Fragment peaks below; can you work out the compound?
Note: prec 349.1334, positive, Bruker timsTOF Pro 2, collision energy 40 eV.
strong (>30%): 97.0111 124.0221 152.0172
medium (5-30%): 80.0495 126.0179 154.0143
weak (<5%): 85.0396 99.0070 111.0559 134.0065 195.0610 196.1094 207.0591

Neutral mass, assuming [M+H]+: 349.1334 - 1.0073 = 348.1261 Da.
Formula: C16H20N4O3S, +1.5 ppm, RDBE 9 (one of 86 candidates at 10 ppm).
Subformula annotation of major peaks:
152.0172 C7H6NOS+, loss of C9H15N3O2
124.0221 C6H6NS+, loss of C10H15N3O3
Assigned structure CC(C)c1nnc(C2CN(C(=O)c3scnc3C3CC3)CCO2)o1; molecular formula C16H20N4O3S.
